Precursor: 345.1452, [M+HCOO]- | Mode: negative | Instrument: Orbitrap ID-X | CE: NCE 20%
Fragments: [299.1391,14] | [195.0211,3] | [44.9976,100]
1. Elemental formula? C17H20N2O3
2. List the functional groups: amide, benzene ring, pyridine
3. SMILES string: CCOCCOc1ccc(C(=O)NCc2cccnc2)cc1
